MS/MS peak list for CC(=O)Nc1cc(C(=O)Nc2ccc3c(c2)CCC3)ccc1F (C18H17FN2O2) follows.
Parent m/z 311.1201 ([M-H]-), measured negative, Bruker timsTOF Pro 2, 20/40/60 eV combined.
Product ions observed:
90.035	2
91.019	2
110.041	3
118.030	3
131.038	6
132.046	33
132.082	4
152.052	8
269.110	18
291.115	100
311.121	48
Ion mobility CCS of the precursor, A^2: 181.8
